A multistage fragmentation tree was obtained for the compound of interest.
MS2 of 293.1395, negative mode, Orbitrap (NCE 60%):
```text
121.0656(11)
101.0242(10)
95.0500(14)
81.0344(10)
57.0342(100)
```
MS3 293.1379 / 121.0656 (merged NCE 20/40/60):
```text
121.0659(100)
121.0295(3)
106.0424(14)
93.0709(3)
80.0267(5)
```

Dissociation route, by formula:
C16H21O5-, minus C8H12O4 gives C8H9O-
Adduct	[M-H]-
Formula	C16H22O5
Class	Fatty Acyls / Fatty acids and conjugates
Np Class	Fatty acids / Eicosanoids / Prostaglandins
Name	(E)-4-hydroxy-4-[4-oxo-2-[(E)-6-oxohept-1-enyl]cyclopentyl]but-2-enoic acid
Smiles	C(CCC=CC1CC(=O)CC1C(O)C=CC(=O)O)C(C)=O
Reported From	Mallotus nudiflorus, Cylindrocarpon obtusisporum
